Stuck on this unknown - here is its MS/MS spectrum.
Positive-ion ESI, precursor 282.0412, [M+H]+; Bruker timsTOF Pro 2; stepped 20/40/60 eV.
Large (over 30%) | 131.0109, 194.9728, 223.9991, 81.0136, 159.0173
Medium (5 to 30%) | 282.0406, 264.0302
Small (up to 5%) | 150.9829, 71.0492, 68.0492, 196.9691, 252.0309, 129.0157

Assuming [M+H]+, what neutral mass results? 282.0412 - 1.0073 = 281.0339 Da.
Of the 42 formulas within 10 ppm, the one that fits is C10H10F3NO3S (+2.0 ppm, RDBE 5).
Fragment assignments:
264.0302 C10H9F3NO2S+, loss of water (H2O)
223.9991 C7H5F3NO2S+, loss of C3H6O
194.9728 C6H2F3O2S+, loss of C4H9NO
150.9829 C5H2F3S+, loss of C5H9NO3
131.0109 C6H2F3+, loss of C4H9NO3S
71.0492 C4H7O+, loss of C6H4F3NO2S
68.0492 C4H6N+, loss of C6H5F3O3S
Portions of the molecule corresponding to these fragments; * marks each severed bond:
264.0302 *CC1CN(S(=O)(=O)c2cc(F)c(F)c(F)c2)C1
194.9728 *S(=O)(=O)c1cc(F)c(F)c(F)c1
131.0109 *c1cc(F)c(F)c(F)c1
71.0492 *CC(C*)CO
Result: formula C10H10F3NO3S, SMILES c1(F)cc(S(=O)(=O)N2CC(CO)C2)cc(F)c1F
